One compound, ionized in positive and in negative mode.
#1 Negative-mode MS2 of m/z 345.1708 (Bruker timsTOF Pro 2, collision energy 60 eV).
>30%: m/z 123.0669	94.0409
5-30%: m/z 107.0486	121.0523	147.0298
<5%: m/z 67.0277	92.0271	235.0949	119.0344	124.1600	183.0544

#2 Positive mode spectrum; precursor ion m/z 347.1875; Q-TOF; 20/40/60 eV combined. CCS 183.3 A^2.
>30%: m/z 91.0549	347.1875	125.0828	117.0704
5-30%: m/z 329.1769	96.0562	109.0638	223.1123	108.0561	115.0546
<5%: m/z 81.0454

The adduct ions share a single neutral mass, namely 346.1781 from 345.1708 as [M-H]-, 346.1802 from 347.1875 as [M+H]+.
What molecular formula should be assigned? C21H22N4O. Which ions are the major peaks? from the [M+H]+ precursor, 329.1769 C21H21N4+; 125.0828 C5H9N4+; 117.0704 C9H9+; 96.0562 C4H6N3+; 91.0549 C7H7+. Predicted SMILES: Nc1ccnc(CNC(=O)C(Cc2ccccc2)Cc2ccccc2)n1.
